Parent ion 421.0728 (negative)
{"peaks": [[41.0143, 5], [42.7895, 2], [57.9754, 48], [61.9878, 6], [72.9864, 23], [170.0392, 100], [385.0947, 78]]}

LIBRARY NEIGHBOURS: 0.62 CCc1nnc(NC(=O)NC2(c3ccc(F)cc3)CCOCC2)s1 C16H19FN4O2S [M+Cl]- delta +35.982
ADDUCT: [M+Cl]-
NEUTRAL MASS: 386.1024
FORMULA: C16H17F3N4O2S
FRAGMENTS: 385.0947 C16H16F3N4O2S-; 170.0392 C6H8N3OS-; 41.0143 CHN2-
GROUPS: urea, benzene ring, trifluoromethyl
SMILES: CC(NC(=O)Nc1nnc(C2CCCO2)s1)c1cccc(C(F)(F)F)c1
INSTRUMENT: Orbitrap ID-X, MSn scans merged into one pseudo-MS2
COLLISION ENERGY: merged NCE 15/20/40/60
